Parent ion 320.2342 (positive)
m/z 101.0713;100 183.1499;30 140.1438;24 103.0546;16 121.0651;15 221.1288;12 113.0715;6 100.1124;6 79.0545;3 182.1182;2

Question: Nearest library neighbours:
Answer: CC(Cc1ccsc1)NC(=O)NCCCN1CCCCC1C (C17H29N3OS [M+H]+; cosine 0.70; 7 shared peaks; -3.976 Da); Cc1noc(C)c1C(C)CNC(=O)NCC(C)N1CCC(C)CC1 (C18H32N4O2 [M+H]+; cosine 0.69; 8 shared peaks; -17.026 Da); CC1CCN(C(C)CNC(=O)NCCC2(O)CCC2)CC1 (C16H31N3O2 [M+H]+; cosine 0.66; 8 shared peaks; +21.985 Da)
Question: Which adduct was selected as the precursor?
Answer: [M+H]+
Question: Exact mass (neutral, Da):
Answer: 319.2260
Question: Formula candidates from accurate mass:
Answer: C18H29N3O2 (+3.0 ppm), C15H33N3O2S (-7.6 ppm), C11H26FN9O (+7.8 ppm); 10 CHNOPSFCl formulas within 10 ppm
Question: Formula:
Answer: C18H29N3O2
Question: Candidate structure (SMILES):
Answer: CC1CCN(C(C)CNC(=O)NC(CO)c2ccccc2)CC1
Question: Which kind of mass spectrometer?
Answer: Bruker timsTOF Pro 2
Question: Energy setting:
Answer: 40 eV
Question: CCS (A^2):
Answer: 179.7
